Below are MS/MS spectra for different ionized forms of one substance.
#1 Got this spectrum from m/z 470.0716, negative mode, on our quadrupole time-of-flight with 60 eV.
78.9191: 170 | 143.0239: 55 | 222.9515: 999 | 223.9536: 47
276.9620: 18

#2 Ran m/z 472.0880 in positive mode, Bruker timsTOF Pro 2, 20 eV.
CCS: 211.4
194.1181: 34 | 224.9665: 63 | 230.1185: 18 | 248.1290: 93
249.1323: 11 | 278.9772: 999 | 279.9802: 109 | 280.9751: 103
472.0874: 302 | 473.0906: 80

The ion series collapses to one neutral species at 471.0789 from 470.0716 as [M-H]-; 471.0807 from 472.0880 as [M+H]+.
- Neutral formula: C22H22BrN3O4
- Major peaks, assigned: from the [M+H]+ precursor, 278.9772 C11H8BrN2O2+; 248.1290 C14H18NO3+; 224.9665 C8H6BrN2O+; 194.1181 C11H16NO2+
- Identify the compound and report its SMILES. CCOc1cc2c(cc1NC(=O)CCn1cnc3ccc(Br)cc3c1=O)OC(C)C2
